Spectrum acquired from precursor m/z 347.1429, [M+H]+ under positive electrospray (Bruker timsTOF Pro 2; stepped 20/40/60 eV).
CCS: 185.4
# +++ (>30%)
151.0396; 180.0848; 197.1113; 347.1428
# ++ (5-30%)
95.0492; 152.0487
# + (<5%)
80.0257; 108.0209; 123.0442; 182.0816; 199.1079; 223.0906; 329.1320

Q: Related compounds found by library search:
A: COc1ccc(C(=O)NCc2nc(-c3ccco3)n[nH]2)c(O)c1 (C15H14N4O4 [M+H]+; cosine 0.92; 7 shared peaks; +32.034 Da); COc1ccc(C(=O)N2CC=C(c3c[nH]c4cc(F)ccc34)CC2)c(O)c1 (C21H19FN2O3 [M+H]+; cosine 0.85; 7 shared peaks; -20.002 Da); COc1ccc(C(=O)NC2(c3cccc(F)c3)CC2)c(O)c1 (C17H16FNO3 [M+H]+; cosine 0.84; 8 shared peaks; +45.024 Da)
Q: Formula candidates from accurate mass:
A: C18H22N2O3S (+1.5 ppm), C19H15FN6 (+4.0 ppm), C14H22N2O8 (-5.8 ppm); 78 CHNOPSFCl formulas within 10 ppm
Q: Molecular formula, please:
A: C18H22N2O3S
Q: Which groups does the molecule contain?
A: amide; phenol; methoxy; benzene ring; thiazole
Q: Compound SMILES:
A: c12sc(CCCNC(=O)c3ccc(OC)cc3O)nc1CCCC2
Q: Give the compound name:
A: 2-hydroxy-4-methoxy-N-[3-(4,5,6,7-tetrahydro-1,3-benzothiazol-2-yl)propyl]benzamide
